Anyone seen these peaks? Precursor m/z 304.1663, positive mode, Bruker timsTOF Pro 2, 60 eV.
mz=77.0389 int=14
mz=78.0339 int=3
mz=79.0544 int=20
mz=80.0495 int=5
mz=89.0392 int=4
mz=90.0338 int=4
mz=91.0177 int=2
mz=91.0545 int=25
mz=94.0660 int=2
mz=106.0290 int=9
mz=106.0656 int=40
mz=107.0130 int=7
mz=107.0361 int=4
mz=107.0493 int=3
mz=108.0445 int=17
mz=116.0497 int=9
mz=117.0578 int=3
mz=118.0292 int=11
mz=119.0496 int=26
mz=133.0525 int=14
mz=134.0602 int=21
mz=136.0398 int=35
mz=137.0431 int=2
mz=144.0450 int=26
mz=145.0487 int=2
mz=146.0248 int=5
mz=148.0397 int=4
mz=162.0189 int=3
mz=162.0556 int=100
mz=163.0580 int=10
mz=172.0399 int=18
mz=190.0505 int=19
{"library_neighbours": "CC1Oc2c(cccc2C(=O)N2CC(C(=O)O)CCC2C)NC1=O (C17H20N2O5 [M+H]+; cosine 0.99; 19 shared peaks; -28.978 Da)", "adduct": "[M+H]+", "neutral_mass": "303.1583", "formula": "C16H21N3O3", "fragments": "162.0556 C9H8NO2+, 144.0450 C9H6NO+, 136.0398 C7H6NO2+, 134.0602 C8H8NO+, 119.0496 C8H7O+, 106.0656 C7H8N+, 91.0545 C7H7+, 79.0544 C6H7+", "diagnostic_ions": "77.0389 = phenyl", "smiles": "CNC1CCCN(C(=O)c2cccc3c2OC(C)C(=O)N3)C1"}
